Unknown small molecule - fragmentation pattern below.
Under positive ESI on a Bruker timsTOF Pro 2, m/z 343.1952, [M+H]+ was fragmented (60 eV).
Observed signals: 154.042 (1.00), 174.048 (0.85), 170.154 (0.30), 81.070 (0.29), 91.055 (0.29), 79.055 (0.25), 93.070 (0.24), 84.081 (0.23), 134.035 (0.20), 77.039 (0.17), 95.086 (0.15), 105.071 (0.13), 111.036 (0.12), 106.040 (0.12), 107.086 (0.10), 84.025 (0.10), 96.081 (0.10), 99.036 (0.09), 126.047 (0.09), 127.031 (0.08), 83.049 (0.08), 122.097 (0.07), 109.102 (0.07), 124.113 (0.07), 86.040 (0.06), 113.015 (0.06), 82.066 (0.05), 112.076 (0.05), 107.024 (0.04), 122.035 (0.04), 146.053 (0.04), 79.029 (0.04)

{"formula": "C16H24F2N4O2", "smiles": "O=C(Nc1ccn(CC(F)F)n1)N1CCCC(C2CCOCC2)C1"}
